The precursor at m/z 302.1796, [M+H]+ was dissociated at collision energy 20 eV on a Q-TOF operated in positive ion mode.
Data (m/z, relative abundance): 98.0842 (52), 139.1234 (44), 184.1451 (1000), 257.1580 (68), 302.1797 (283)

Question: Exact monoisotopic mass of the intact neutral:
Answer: 301.1714
Question: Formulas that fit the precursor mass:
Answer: C13H21F2N5O (+3.0 ppm), C12H26ClF2N3O (-3.1 ppm), C13H24FN5S (-4.4 ppm), C16H20FN5 (+6.8 ppm), C12H23N5O4 (-8.9 ppm); 12 CHNOPSFCl formulas within 10 ppm
Question: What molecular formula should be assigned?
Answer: C13H21F2N5O
Question: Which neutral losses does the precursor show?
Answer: CH3NO (formamide (or NH3 + CO)) to 257.1580
Question: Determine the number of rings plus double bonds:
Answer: 5
Question: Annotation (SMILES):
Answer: C(CC)(C(N)=O)N1CCN(Cc2nccn2C(F)F)CC1
